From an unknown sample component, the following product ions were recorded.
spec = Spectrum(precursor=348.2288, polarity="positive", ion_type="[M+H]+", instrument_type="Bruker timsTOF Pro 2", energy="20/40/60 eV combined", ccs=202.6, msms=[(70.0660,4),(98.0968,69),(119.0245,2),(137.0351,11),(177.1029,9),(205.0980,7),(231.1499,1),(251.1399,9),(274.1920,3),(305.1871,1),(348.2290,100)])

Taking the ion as [M+H]+, the neutral mass is 348.2288 - 1.0073 = 347.2215 Da.
10 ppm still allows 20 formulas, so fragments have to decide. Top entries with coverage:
C19H29N3O3 +1.8 ppm, 100%
C17H34NO4P -2.9 ppm, 100%
C15H25N9O +9.6 ppm, 100%
Although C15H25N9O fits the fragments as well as C19H29N3O3 does, the formula is C19H29N3O3 (+1.8 ppm, RDBE 7).
So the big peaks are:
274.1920 C16H24N3O+, loss of C3H6O2 (methyl acetate or propionic acid)
251.1399 C13H19N2O3+, loss of C6H11N
205.0980 C11H13N2O2+, loss of C8H17NO
177.1029 C10H13N2O+, loss of C9H17NO2
137.0351 C6H5N2O2+, loss of C13H25NO
98.0968 C6H12N+, loss of C13H18N2O3
70.0660 C4H8N+, loss of C15H22N2O3
Record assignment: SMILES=CCOC1(C(=O)Nc2ccc(OC3CCN(C)CC3)nc2)CCCC1; formula=C19H29N3O3
